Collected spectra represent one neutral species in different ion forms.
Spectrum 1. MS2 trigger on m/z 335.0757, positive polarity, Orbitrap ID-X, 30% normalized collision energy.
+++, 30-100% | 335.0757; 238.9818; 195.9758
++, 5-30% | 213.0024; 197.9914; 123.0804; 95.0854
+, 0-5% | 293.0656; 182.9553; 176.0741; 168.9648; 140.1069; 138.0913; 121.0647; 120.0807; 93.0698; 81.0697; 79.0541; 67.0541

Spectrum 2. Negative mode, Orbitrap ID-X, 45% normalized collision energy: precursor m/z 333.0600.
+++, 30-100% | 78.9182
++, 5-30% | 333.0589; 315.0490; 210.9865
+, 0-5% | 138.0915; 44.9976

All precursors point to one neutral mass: 334.0684 from 335.0757 as [M+H]+, 334.0673 from 333.0600 as [M-H]-.
1. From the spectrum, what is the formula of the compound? C16H19BrN2O
2. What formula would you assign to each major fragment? from the [M-H]- precursor, 315.0490 C16H16BrN2-; 210.9865 C8H8BrN2-; 138.0915 C8H12NO-; 78.9182 Br-
3. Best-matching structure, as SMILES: CC(=NNC(=O)C1C2CCCCC21)c1ccc(Br)cc1
4. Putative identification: N'-[(1E)-1-(4-bromophenyl)ethylidene]bicyclo[4.1.0]heptane-7-carbohydrazide
